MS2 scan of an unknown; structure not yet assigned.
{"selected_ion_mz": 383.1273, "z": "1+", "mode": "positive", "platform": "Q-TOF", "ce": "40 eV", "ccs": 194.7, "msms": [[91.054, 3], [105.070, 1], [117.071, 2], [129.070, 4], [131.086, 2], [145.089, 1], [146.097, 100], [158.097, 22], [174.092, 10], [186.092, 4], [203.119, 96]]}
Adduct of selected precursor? [M+H]+. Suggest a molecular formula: C20H19ClN4O2. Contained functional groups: amide, tertiary amine, benzene ring, pyrrolidine, aryl chloride. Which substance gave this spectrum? 1-{[3-(3-chlorophenyl)-1,2,4-oxadiazol-5-yl]methyl}-3-phenylpyrrolidine-3-carboxamide. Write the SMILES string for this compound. o1nc(-c2cccc(Cl)c2)nc1CN1CCC(C(N)=O)(c2ccccc2)C1.
